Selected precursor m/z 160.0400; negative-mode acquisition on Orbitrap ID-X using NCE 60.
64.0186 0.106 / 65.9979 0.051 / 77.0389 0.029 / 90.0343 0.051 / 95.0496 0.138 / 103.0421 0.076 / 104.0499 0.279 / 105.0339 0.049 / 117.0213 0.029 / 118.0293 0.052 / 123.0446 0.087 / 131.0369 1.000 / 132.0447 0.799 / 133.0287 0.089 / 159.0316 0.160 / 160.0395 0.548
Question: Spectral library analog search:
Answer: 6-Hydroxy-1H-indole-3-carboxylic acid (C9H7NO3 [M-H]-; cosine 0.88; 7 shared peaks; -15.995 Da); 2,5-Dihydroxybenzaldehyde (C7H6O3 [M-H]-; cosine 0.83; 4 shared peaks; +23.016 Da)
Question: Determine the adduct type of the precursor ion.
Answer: [M-H]-
Question: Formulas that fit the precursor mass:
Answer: C9H7NO2 (-2.5 ppm), C4H8ClN5 (+2.8 ppm)
Question: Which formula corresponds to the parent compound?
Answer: C9H7NO2
Question: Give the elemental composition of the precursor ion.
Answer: C9H6NO2-
Question: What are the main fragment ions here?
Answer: 132.0447 C8H6NO-
Question: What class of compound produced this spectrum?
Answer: Organoheterocyclic compounds > Quinolines and derivatives
Question: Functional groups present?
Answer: phenol; benzene ring; pyridine
Question: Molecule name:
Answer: Jineol
Question: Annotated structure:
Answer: Oc1cnc2c(O)cccc2c1
